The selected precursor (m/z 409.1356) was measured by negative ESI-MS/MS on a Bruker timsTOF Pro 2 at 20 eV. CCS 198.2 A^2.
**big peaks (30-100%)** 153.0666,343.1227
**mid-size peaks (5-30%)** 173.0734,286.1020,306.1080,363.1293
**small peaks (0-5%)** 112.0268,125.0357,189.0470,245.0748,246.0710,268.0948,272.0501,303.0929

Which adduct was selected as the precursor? [M+HCOO]-
Based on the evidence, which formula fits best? C17H21FN4O2S
RDBE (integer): 9
Substructures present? amide, thioether, benzene ring, imidazole
Identify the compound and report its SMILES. CNC(=O)CN(CCCF)C(=O)c1cccc(-n2ccnc2SC)c1
What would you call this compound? 2-[N-(3-fluoropropyl)-1-{3-[2-(methylsulfanyl)-1H-imidazol-1-yl]phenyl}formamido]-N-methylacetamide
